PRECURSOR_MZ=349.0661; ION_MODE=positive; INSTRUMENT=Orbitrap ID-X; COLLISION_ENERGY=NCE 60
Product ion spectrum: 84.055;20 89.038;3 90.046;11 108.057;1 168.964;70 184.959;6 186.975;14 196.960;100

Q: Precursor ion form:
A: [M+H]+
Q: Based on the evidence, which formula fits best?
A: C15H17BrN4O
Q: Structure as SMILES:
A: Cc1ccc(Br)cc1C(=O)N1CCCC1c1nncn1C
